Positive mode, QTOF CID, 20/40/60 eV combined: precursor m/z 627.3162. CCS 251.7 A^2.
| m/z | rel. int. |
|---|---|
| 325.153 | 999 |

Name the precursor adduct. [2M+Na]+
Which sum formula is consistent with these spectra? C17H22N2O3
What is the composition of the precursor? C34H44N4NaO6+
